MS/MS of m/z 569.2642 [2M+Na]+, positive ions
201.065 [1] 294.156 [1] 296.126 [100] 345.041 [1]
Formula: C16H19NO3
Instrument: Bruker timsTOF Pro 2
Collision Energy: 20/40/60 eV combined
Ccs: 219.6
